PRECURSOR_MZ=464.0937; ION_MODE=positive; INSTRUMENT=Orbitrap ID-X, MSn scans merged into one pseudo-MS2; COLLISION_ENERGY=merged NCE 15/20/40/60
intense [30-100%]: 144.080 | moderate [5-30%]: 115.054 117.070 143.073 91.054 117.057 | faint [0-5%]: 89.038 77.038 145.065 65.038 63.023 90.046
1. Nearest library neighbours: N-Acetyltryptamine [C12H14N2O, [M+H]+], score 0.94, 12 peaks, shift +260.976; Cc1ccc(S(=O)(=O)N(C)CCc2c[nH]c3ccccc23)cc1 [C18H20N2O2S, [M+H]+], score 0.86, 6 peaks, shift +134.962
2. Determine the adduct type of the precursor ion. [M+H]+
3. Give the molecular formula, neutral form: C20H21N3O6S2
4. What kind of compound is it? Benzenoids > Benzene and substituted derivatives > Sulfanilides
5. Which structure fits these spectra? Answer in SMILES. c1[nH]c2ccccc2c1CCNS(=O)(=O)c1cc(N2C(=O)CCS2(=O)=O)ccc1OC
